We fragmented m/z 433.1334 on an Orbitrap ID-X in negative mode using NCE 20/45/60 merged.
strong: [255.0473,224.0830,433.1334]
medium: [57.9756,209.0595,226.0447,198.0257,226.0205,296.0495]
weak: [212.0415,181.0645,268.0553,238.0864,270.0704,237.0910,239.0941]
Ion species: [M-H]-. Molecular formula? C23H22N4O3S. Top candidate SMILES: COc1ccccc1CNC(=O)CSc1nc2c(-c3ccccc3)c[nH]c2c(=O)n1C.
